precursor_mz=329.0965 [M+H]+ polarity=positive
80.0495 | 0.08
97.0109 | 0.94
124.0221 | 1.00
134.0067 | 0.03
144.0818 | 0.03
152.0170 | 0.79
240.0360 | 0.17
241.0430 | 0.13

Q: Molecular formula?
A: C17H16N2O3S
Q: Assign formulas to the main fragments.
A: 241.0430 C13H9N2OS+, 240.0360 C13H8N2OS+, 152.0170 C7H6NOS+, 134.0067 C7H4NS+, 124.0221 C6H6NS+
Q: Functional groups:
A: ester; amide; methoxy; benzene ring; thiazole
Q: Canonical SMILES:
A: COC(=O)C1CN(C(=O)c2scnc2C2CC2)c2ccccc21
Q: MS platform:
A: Bruker timsTOF Pro 2
Q: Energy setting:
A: 40 eV
Q: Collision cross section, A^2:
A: 174.9
